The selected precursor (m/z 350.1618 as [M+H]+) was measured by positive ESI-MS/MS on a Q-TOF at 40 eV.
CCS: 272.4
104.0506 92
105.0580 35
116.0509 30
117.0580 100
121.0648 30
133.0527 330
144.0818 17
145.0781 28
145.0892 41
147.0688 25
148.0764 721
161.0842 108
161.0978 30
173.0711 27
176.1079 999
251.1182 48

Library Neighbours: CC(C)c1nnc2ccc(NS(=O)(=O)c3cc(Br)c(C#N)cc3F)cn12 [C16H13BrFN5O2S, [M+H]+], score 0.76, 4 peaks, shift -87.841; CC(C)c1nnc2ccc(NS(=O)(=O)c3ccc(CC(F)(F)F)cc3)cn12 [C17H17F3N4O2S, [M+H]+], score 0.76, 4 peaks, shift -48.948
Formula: C19H19N5O2
Precursor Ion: C19H20N5O2+
Fragments: 176.1079 C11H14NO+; 161.0842 C8H9N4+; 148.0764 C9H10NO+; 117.0580 C8H7N+; 104.0506 C7H6N+
Smiles: COc1ccc2c(c1)CCN2C(=O)C(C)n1nnc(-c2ccccc2)n1
